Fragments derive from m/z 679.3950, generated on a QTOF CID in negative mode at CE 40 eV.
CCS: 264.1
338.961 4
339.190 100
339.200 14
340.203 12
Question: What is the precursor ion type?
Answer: [2M-H]-
Question: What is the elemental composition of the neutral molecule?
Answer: C18H24N6O
